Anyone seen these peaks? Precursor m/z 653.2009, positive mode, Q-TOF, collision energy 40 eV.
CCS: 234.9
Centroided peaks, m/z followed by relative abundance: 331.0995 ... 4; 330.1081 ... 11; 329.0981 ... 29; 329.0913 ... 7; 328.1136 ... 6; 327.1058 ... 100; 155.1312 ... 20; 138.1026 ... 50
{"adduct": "[2M+H]+", "precursor_ion": "C28H39Cl2N8O2S2+", "fragments": "138.1026 C7H12N3+", "formula": "C14H19ClN4OS", "groups": "amide, thiophene, aryl chloride", "smiles": "Clc1ccc(CCC(=O)NC(c2nnc(C)[nH]2)C(C)C)s1"}
